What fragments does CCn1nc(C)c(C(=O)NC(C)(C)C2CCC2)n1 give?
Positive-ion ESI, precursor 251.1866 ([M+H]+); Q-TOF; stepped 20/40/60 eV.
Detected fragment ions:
strong (>30%): 138.0671
medium (5-30%): 110.0356 155.0936
weak (<5%): 97.1014
Collision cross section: 159.7
